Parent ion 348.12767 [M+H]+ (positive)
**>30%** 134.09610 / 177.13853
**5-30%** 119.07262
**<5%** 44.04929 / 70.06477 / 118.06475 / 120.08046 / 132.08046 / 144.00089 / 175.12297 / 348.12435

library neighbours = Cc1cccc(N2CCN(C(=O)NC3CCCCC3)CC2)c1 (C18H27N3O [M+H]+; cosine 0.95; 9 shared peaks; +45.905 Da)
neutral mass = 347.1201
formula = C18H19ClFN3O
fragments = 177.13853 C11H17N2+; 175.12297 C11H15N2+; 134.09610 C9H12N+; 132.08046 C9H10N+; 119.07262 C8H9N+
smiles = Cc1ccccc1N1CCN(C(=O)Nc2ccc(F)c(Cl)c2)CC1
instrument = Orbitrap ID-X
collision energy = NCE 15/20/60 merged
